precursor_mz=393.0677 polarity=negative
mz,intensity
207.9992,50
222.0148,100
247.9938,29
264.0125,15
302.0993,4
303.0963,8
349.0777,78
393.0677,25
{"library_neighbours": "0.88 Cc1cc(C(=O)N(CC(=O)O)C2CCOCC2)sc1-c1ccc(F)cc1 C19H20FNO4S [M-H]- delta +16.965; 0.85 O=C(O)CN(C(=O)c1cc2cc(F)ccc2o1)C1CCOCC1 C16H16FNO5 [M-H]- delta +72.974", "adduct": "[M-H]-", "candidate_formulas": "C18H19ClN2O4S (-1.1 ppm), C17H16F2N4OS2 (+4.1 ppm), C12H16F6N4S2 (+7.4 ppm), C10H22N2O10S2 (+8.6 ppm), C10H16Cl2N10O3 (-8.7 ppm); 212 CHNOPSFCl formulas within 10 ppm", "formula": "C18H19ClN2O4S", "smiles": "Cc1nc(-c2cccc(Cl)c2)sc1C(=O)N(CC(=O)O)C1CCOCC1", "instrument": "Bruker timsTOF Pro 2", "collision_energy": "20 eV", "ccs": "199.4"}
